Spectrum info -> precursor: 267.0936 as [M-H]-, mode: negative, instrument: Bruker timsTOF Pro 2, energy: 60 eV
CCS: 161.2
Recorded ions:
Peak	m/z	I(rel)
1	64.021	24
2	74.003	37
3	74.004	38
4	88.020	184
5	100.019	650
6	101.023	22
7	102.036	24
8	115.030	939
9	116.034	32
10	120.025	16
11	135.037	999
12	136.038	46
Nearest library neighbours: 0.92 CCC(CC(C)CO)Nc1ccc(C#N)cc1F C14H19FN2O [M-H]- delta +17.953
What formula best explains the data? C16H13FN2O
Candidate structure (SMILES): Fc1cc(C#N)ccc1NC1c2ccccc2CC1O
